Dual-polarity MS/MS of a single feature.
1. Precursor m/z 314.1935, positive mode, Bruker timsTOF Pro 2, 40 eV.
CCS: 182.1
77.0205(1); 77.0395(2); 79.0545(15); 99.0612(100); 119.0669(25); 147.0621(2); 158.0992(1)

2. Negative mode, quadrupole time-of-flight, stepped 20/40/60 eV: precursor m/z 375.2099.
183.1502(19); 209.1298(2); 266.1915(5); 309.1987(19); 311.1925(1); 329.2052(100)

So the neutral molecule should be 330.2128 from 314.1935 as [M+H-NH3]+, 330.2117 from 375.2099 as [M+HCOO]-.
{"formula": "C17H28F2N2O2", "fragments": "from the [M+H-NH3]+ precursor, 119.0669 C6H9F2+; 99.0612 C6H8F+; 79.0545 C6H7+", "smiles": "C1C(C(=O)N(CCC2CCCCC2)CC(N)=O)CCCC1(F)F"}
